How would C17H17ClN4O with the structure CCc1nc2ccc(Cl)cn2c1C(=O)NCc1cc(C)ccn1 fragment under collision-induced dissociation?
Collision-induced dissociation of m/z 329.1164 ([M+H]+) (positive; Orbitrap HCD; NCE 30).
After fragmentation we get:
INTENSE [above 30% of base peak]: 149.071 181.053 207.032. MODERATE [5-30%]: 124.076.
